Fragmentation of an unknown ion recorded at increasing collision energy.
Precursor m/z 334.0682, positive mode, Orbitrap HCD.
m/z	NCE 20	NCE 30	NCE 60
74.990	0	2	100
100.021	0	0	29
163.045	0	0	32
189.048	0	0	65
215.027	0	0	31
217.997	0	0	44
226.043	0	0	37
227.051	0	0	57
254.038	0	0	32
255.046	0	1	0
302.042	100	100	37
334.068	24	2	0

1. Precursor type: [M+H]+
2. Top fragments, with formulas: 302.042 C14H12N3OS2+, 254.038 C13H8N3OS+, 226.043 C12H8N3S+
3. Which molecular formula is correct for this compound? C15H15N3O2S2
4. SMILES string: COC(=O)c1c(SC)nn(-c2nc3c(C)cccc3s2)c1C
